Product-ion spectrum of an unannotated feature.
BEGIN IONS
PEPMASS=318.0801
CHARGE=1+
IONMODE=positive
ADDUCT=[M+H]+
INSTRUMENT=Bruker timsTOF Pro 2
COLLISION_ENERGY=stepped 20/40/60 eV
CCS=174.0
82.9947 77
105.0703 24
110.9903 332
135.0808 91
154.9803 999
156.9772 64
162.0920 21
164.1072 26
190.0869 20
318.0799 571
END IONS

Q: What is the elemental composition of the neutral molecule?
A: C16H15NO4S
Q: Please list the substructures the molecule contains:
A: carboxylic acid, amide, methoxy, benzene ring, thiophene
Q: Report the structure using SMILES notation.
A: COc1cccc2c1CCN(C(=O)c1ccc(C(=O)O)s1)C2
